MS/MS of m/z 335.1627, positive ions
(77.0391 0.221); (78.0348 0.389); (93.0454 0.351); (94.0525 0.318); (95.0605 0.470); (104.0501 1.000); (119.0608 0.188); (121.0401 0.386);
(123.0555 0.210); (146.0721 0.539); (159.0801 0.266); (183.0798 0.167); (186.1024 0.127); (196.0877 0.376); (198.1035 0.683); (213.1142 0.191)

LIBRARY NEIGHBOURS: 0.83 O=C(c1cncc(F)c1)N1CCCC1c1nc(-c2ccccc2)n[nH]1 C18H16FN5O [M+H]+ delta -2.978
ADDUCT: [M+H]+
FORMULA: C18H18N6O
SMILES: Cc1nnccc1C(=O)N1CCCC1c1nc(-c2ccccc2)n[nH]1
INSTRUMENT: Bruker timsTOF Pro 2
COLLISION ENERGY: 60 eV
CCS: 176.2
